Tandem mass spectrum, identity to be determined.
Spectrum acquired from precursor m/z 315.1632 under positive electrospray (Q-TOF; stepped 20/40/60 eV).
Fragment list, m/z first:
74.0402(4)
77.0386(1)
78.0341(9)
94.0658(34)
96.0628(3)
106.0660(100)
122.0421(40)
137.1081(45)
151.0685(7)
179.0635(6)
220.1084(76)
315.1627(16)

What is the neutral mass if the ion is [M+H]+? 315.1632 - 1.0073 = 314.1559 Da.
Formula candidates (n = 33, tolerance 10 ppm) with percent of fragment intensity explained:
C14H20F2N4O2 +1.6 ppm, 100%
C12H25F2N2O3P -3.7 ppm, 97%
C13H25ClF2N2O2 -4.3 ppm, 97%
C9H23FN6O3S +7.3 ppm, 94%
Coverage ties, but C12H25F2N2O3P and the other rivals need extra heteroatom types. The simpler C14H20F2N4O2 is right (+1.6 ppm; RDBE 6).
Which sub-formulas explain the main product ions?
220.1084 C11H14N3O2+, loss of C3H7F2N
179.0635 C6H9F2N2O2+, loss of C8H12N2
151.0685 C5H9F2N2O+, loss of C9H12N2O
122.0421 C4H6F2NO+, loss of C10H15N3O
106.0660 C4H9FNO+, loss of C10H12FN3O
78.0341 C5H4N+, loss of C9H17F2N3O2
74.0402 C3H5FN+, loss of C11H16FN3O2
Match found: C14H20F2N4O2 / CN(CCc1ccccn1)C(=O)CNC(=O)N(C)CC(F)F
